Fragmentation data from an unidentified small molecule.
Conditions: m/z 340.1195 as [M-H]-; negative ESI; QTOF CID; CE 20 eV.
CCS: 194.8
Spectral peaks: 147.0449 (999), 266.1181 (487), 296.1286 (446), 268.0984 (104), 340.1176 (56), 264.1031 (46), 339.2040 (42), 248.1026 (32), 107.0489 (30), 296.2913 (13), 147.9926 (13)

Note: [M-H]- assumed; M = 340.1195 + 1.0073 = 341.1268 Da.
With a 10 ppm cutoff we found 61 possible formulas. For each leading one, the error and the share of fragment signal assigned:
C12H19N7O3S -0.7 ppm, 98%
C19H19NO5 +1.3 ppm, 97%
C14H20ClN5O3 +3.8 ppm, 98%
Fragment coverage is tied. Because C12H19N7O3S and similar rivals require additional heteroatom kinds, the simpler C19H19NO5 is chosen (+1.3 ppm; RDBE 11).
Here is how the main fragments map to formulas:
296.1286 C18H18NO3-, loss of carbon dioxide (CO2)
268.0984 C16H14NO3-, loss of C3H4O2
266.1181 C17H16NO2-, loss of C2H2O3
264.1031 C17H14NO2-, loss of C2H4O3
147.0449 C9H7O2-, loss of C10H11NO3
The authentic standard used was 3-{[3-(5-methylfuran-2-yl)morpholin-4-yl]methyl}-1-benzofuran-2-carboxylic acid, C19H19NO5, SMILES Cc1ccc(C2COCCN2Cc2c(C(=O)O)oc3ccccc23)o1.
Isomers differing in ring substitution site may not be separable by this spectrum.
